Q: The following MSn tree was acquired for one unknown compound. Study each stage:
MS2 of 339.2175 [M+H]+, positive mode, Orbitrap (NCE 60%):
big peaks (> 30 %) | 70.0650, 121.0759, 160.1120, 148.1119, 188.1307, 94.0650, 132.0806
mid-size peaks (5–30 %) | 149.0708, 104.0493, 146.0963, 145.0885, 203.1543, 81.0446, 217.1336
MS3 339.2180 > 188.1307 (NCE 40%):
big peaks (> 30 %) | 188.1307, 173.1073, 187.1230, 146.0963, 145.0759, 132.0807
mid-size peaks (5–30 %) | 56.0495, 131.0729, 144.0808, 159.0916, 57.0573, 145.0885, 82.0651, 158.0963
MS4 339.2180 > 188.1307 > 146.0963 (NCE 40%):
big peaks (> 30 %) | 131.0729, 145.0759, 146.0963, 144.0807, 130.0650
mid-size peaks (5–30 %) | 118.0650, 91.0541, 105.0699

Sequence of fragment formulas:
C20H27N4O+ -(C8H11N2O)-> C12H16N2+ -(C2H4N)-> C10H12N+
{"formula": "C20H26N4O", "smiles": "Cc1cccc(N2CCN(C(=O)C3CCc4cncn4C3)CC2)c1C"}
